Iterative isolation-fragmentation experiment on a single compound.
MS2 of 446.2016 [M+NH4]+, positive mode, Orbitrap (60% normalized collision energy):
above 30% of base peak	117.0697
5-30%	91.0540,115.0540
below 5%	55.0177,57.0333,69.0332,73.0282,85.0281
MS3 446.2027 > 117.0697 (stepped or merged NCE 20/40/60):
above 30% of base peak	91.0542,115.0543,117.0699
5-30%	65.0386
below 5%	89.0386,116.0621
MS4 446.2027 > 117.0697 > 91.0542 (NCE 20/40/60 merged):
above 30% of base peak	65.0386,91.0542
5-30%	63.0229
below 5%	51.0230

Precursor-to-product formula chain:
C20H32NO10+ -(C11H23NO10)-> C9H9+ -(C2H2)-> C7H7+
- Best-fit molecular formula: C20H28O10
- Biosynthesis-based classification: Shikimates and Phenylpropanoids; Phenylpropanoids (C6-C3); Cinnamic acids and derivatives
- Any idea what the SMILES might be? OCC1OC(OCC2OC(OCC=Cc3ccccc3)C(O)C(O)C2O)C(O)C1O
- Common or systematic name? Rosarin
- Genus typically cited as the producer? Rhodiola
